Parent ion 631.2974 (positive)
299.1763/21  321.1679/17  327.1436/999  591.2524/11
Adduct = [2M+Na]+
Neutral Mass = 304.1535
Formula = C15H20N4O3
Fragments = 327.1436 C15H20N4NaO3+
Instrument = Bruker timsTOF Pro 2
Collision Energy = 20 eV
Ccs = 235.5
